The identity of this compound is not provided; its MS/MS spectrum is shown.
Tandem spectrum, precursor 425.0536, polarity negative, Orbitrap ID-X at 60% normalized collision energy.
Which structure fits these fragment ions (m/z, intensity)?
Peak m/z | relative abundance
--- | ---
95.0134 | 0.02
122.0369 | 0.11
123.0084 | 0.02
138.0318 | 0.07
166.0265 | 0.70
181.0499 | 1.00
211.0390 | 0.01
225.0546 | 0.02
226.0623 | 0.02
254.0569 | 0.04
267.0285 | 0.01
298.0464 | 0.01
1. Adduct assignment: [M-H]-
2. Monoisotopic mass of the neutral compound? 426.0621
3. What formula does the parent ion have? C18H17O10S-
4. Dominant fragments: 181.0499 C9H9O4-; 122.0369 C7H6O2-
5. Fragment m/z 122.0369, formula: C7H6O2-
6. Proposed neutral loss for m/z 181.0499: C9H8O6S
7. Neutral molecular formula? C18H18O10S
8. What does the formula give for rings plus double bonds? 10
9. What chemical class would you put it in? Benzophenones
10. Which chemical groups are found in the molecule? ester; ketone; phenol; methoxy; sulfate ester; benzene ring
11. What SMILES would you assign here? c1c(C)cc(OC)c(C(=O)c2c(OC)cc(OS(=O)(=O)O)cc2C(=O)OC)c1O
